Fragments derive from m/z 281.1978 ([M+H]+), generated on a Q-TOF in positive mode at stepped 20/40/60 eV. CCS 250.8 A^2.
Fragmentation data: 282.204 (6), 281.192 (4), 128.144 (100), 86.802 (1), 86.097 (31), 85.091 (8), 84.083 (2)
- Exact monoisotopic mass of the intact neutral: 280.1899
- Formula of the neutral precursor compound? C14H24N4O2
- Precursor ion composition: C14H25N4O2+
- Structure, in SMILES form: COc1nn(C)cc1NC(=O)NC1(C)C(C)(C)C1(C)C
